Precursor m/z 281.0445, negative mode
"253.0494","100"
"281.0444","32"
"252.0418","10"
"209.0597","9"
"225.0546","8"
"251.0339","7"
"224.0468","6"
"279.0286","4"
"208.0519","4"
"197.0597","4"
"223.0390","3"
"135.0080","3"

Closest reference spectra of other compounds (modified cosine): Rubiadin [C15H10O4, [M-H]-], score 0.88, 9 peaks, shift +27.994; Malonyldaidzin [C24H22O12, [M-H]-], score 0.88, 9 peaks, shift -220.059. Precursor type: [M-H]-. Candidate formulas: C9H12F6OS (+1.7 ppm), C7H15ClF3N2O2P (+2.1 ppm), C9H15FN2O3S2 (+3.4 ppm), C16H10O5 (-3.7 ppm), C6H14ClF3N4OS (-4.0 ppm); 28 CHNOPSFCl formulas within 5 ppm. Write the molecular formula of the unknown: C16H10O5. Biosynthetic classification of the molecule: Shikimates and Phenylpropanoids; Isoflavonoids; Isoflavones. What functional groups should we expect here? phenol; benzene ring. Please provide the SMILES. O=c1c(-c2ccc3c(c2)OCO3)coc2cc(O)ccc12. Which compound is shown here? Pseudobaptigenin. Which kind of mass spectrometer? Orbitrap ID-X. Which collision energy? NCE 45.
